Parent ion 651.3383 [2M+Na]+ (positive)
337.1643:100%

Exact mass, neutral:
314.1743
Top-ranked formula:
C17H22N4O2
Label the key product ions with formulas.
337.1643 C17H22N4NaO2+
MS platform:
Bruker timsTOF Pro 2
Which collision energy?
40 eV
CCS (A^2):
252.7
